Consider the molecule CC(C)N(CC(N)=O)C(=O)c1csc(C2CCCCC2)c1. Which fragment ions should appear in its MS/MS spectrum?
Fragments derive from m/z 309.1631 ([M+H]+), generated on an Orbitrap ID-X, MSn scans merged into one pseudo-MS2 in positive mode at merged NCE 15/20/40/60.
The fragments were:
mzs: [44.9794, 67.0541, 79.0542, 81.0698, 91.0542, 97.0106, 117.0698, 123.0262, 179.0890, 193.0682, 264.1418, 292.1367]
intensities: [4, 4, 7, 7, 11, 4, 3, 4, 3, 100, 3, 40]
